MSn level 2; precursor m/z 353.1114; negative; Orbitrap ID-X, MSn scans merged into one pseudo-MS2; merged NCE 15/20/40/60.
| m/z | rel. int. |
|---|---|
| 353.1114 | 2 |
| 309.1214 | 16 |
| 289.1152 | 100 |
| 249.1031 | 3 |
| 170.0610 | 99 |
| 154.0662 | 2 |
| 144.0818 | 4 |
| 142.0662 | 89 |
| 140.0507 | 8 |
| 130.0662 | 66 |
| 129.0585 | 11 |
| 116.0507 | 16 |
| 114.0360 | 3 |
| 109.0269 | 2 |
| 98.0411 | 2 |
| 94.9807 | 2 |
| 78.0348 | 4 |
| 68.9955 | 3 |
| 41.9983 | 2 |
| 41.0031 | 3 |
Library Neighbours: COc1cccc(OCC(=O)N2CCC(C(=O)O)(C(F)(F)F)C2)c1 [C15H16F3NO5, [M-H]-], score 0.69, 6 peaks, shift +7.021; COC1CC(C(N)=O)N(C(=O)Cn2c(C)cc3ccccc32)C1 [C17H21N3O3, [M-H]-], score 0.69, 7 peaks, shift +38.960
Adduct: [M-H]-
Neutral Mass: 354.1191
Formula: C17H17F3N2O3
Fragments: 309.1214 C16H16F3N2O-; 289.1152 C16H15F2N2O-; 170.0610 C11H8NO-; 142.0662 C10H8N-; 140.0507 C10H6N-; 130.0662 C9H8N-; 129.0585 C9H7N-; 116.0507 C8H6N-
Smiles: c12ccccc1cc(C)n2CC(=O)N1CCC(C(=O)O)(C(F)(F)F)C1
